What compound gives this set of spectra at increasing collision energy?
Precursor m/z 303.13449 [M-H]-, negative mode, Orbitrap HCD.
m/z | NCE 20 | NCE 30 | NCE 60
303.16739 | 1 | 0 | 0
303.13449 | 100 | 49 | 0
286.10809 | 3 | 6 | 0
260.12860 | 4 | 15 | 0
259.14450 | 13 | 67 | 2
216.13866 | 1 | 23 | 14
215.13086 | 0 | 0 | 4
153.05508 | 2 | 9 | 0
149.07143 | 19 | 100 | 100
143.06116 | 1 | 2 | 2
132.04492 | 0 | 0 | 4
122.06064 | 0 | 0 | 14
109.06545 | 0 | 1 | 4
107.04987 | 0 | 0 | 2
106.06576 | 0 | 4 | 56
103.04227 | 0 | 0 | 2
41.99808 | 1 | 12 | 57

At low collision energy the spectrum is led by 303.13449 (C16H19N2O4-); at high energy, 149.07143 (C8H9N2O-) takes over.
- Top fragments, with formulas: 260.12860 C15H18NO3-; 259.14450 C15H19N2O2-; 216.13866 C14H18NO-; 149.07143 C8H9N2O-; 122.06064 C7H8NO-; 106.06576 C7H8N-; 41.99808 CNO-
- Identify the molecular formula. C16H20N2O4
- Molecular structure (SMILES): NC(=O)Cc1ccc(NC(=O)C2CCCC(C(=O)O)C2)cc1
